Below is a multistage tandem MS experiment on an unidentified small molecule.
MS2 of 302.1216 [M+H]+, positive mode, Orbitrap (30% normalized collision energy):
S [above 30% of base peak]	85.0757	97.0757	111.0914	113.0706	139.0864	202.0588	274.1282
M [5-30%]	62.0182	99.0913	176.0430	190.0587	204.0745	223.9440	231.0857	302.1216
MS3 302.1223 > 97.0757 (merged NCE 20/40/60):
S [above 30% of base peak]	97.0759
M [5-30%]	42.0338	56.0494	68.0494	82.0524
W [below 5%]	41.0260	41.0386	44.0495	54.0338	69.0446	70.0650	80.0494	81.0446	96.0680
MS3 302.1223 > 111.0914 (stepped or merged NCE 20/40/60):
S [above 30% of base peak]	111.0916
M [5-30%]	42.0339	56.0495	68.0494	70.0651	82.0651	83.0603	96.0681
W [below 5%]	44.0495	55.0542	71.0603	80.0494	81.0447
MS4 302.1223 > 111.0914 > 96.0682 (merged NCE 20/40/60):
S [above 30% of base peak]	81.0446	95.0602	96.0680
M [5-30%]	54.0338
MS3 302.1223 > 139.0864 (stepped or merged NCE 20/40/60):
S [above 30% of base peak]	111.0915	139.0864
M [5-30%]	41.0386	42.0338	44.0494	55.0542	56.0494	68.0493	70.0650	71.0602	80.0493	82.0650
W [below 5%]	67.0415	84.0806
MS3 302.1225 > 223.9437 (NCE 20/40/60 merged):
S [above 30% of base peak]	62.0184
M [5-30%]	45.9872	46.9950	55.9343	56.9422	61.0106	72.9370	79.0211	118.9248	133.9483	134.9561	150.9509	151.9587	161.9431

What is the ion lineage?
C12H15F3N5O+ -(C7H6F3N3O)-> C5H9N2+
C12H15F3N5O+ -(C6H4F3N3O)-> C6H11N2+ -(CH3)-> C5H8N2+
C12H15F3N5O+ -(C5H4F3N3)-> C7H11N2O+
Neutral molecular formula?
C12H14F3N5O
Translate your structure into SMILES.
C1CNC(=O)CN1C1CN(c2nccc(C(F)(F)F)n2)C1
